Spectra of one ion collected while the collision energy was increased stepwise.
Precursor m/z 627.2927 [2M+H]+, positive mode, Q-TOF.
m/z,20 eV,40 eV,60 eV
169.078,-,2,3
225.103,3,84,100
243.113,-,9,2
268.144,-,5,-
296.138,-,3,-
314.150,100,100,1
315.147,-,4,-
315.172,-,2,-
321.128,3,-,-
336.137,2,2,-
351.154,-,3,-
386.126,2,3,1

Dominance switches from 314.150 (C17H20N3O3+) to 225.103 (C14H13N2O+) across the collision energy range.
Fragments: 314.150 C17H20N3O3+, 225.103 C14H13N2O+
Formula: C17H19N3O3
Smiles: Cc1ccc(-n2nc(C(=O)NC(C)C(=O)O)c3c2CCC3)cc1
